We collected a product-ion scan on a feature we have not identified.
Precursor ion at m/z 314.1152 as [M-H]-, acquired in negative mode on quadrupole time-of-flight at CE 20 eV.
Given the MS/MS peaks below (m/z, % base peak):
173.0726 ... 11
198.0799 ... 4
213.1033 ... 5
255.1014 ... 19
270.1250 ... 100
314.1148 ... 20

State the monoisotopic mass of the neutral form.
315.1219
Precursor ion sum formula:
C16H16N3O4-
Which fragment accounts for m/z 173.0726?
C10H9N2O-
Losses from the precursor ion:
CO2 (carbon dioxide) to 270.1250
Top-ranked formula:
C16H17N3O4
Rings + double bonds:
10
Proposed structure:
c1(OC)ccc(-c2cc(C(=O)N(CC(=O)O)C3CC3)[nH]n2)cc1
